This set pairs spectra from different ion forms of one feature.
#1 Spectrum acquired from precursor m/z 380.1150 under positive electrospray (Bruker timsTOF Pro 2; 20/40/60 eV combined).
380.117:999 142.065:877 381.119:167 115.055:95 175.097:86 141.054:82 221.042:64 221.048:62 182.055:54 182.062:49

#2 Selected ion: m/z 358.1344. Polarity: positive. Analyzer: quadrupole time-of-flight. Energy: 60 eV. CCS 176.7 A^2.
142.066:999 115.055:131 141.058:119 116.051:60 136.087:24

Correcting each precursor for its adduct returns 357.1258 from 380.1150 as [M+Na]+; 357.1271 from 358.1344 as [M+H]+.
FORMULA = C17H19N5O2S
FRAGMENTS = from the [M+Na]+ precursor, 175.097 C7H12N4Na+; 142.065 C10H8N+
SMILES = Cc1nc2n(n1)CCCC2NS(=O)(=O)Cc1cccc2cccnc12
NAME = N-{2-methyl-5H,6H,7H,8H-[1,2,4]triazolo[1,5-a]pyridin-8-yl}-1-(quinolin-8-yl)methanesulfonamide
